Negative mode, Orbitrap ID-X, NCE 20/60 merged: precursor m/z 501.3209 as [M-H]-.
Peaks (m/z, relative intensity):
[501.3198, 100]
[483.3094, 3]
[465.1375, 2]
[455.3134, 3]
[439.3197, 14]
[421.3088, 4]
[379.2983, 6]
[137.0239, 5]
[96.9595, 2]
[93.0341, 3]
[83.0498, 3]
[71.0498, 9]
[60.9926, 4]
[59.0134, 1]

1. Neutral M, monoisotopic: 502.3294
2. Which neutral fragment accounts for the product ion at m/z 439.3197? CH2O3
3. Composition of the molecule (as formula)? C30H46O6
4. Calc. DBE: 8
5. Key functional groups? carboxylic acid; alcohol
6. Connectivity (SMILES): CC1CCC2(C(=O)O)CCC3(C)C(=CCC4C5(C)CCC(O)C(C)(C(=O)O)C5CCC43C)C2C1(C)O
7. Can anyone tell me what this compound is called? Ilexgenin A
